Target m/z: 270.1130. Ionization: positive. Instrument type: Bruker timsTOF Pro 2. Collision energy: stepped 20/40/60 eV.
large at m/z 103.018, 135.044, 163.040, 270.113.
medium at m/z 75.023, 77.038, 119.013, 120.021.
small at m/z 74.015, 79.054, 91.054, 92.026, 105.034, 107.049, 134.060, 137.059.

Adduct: [M+H]+
Neutral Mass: 269.1052
Precursor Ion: C16H16NO3+
Formula: C16H15NO3
Rdbe: 10
Smiles: c1(NC(=O)c2ccc(C(=O)OC)cc2)ccccc1C
Name: methyl 4-[(2-methylphenyl)carbamoyl]benzoate
